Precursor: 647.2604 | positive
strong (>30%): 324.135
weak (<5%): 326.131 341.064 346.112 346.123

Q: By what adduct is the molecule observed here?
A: [2M+H]+
Q: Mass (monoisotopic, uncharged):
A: 323.1270
Q: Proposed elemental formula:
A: C18H17N3O3
Q: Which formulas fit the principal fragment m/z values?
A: 324.135 C18H18N3O3+
Q: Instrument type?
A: Bruker timsTOF Pro 2
Q: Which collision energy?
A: 20 eV
Q: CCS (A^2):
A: 243.0
